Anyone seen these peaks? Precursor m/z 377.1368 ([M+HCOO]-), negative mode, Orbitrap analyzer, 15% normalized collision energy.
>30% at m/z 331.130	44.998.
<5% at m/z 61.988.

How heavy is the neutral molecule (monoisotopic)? 332.1372
Elemental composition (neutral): C17H20N2O5
Canonical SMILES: COc1cc(OC)cc(C(=O)NCCCNC(=O)c2ccco2)c1
